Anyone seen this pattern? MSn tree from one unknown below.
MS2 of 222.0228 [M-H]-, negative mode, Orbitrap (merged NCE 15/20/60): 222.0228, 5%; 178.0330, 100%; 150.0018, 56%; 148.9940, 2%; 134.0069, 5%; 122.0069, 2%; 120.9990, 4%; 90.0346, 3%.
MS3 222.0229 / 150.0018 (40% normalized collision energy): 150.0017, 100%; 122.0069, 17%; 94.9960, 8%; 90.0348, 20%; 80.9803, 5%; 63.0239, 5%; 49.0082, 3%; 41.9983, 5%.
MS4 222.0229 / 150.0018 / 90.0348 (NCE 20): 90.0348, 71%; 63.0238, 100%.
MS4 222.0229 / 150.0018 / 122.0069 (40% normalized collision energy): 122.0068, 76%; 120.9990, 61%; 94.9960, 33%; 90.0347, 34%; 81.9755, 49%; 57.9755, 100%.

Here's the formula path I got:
C10H8NO3S-, minus C3H4O2 gives C7H4NOS-, minus COS gives C6H4N-
C10H8NO3S-, minus C3H4O2 gives C7H4NOS-, minus CO gives C6H4NS-
{"formula": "C10H9NO3S", "smiles": "CCOc1ccnc2sc(C(=O)O)cc12"}
